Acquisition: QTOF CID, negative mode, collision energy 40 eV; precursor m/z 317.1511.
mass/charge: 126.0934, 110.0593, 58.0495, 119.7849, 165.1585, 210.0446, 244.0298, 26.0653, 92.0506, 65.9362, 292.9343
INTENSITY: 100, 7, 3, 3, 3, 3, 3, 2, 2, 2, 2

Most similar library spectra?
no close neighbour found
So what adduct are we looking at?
[M-H]-
What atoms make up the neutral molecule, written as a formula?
C17H22N2O4
Top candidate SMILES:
O=C(O)C1c2ccccc2OCCN1CC(=O)N1CCCCC1
